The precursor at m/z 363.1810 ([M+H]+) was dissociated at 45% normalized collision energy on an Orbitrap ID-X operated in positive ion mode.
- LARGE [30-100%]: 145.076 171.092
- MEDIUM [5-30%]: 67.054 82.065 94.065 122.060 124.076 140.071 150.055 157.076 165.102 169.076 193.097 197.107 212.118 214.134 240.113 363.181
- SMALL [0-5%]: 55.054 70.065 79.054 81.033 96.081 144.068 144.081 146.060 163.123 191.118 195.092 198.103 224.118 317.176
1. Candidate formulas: C16H23ClN8 (+0.8 ppm), C21H22N4O2 (-1.5 ppm), C12H24FN8O2P (-1.8 ppm), C13H24ClFN8O (-2.3 ppm), C18H28F2O3S (+2.8 ppm); 33 CHNOPSFCl formulas within 5 ppm
2. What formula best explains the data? C21H22N4O2
3. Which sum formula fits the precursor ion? C21H23N4O2+
4. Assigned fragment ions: 197.107 C13H13N2+; 171.092 C11H11N2+; 145.076 C9H9N2+
5. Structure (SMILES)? O=C(c1onc2c1CCCC2)N1CCN(c2ccc3ccccc3n2)CC1
